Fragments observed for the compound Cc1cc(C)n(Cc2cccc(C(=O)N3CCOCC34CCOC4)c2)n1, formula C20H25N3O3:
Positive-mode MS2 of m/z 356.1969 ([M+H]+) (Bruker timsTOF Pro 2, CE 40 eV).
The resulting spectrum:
m/z (Th) | 91.054 | 119.050 | 143.086 | 185.108 | 199.076 | 213.103 | 230.118 | 356.197
I | 17 | 36 | 15 | 31 | 14 | 100 | 19 | 30
label | C7H7+ | C8H7O+ | - | C12H13N2+ | C13H11O2+ | C13H13N2O+ | C14H16NO2+ | C20H26N3O3+
CCS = 180.3
